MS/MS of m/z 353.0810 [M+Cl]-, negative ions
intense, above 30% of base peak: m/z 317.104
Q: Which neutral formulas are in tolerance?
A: C18H14N4O2 (-0.2 ppm), C8H23N4O5PS (-3.4 ppm), C11H11FN10O (+4.6 ppm), C15H20F2O3S (+4.6 ppm); 32 CHNOPSFCl formulas within 5 ppm
Q: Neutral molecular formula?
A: C18H14N4O2
Q: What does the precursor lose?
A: ClH (hydrogen chloride) to 317.104
Q: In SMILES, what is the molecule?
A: N(C(=O)c1ccncc1)c1ccccc1NC(=O)c1ccncc1
Q: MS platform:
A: Orbitrap ID-X
Q: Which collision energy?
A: NCE 20
